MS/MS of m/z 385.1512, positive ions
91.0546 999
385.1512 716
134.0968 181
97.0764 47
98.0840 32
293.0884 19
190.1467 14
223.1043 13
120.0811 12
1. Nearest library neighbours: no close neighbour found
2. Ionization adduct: [M+H]+
3. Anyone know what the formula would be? C17H22F2N4O2S
4. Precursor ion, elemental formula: C17H23F2N4O2S+
5. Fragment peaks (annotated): 134.0968 C9H12N+, 97.0764 C5H9N2+, 91.0546 C7H7+
6. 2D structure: CC1CN(Cc2ccccc2)CCN1S(=O)(=O)c1cnn(CC(F)F)c1
7. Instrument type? Bruker timsTOF Pro 2
8. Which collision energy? 20/40/60 eV combined
9. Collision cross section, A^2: 189.9
